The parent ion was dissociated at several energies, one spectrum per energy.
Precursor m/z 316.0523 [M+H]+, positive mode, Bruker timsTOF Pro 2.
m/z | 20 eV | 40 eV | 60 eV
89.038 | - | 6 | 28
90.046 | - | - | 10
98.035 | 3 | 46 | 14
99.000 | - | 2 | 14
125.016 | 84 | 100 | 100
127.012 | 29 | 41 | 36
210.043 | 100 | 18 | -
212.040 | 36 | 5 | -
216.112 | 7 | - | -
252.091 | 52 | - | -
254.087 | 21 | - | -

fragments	125.016 C7H6Cl+; 98.035 C3H4N3O+; 89.038 C7H5+
formula	C12H14ClN3O3S
name	5-[(4-chlorophenyl)methanesulfonyl]-4-propyl-4H-1,2,4-triazol-3-ol
smiles	CCCn1c(O)nnc1S(=O)(=O)Cc1ccc(Cl)cc1
